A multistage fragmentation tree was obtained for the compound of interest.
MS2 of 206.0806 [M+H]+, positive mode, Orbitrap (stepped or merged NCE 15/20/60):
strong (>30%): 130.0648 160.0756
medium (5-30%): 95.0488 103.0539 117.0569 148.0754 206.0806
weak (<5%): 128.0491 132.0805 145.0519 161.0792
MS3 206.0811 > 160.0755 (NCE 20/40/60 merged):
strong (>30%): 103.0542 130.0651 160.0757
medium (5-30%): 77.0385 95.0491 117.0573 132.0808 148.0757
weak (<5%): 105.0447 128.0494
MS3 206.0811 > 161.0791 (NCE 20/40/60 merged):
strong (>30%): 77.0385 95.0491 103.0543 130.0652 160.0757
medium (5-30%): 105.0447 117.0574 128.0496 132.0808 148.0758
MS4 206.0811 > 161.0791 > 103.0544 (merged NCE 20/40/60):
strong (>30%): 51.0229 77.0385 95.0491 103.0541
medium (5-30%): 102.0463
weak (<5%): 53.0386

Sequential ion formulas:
C11H12NO3+ -(CH2O2)-> C10H10NO+
Question: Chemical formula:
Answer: C11H11NO3
Question: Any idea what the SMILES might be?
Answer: c1[nH]c2cccc(OC)c2c1CC(=O)O
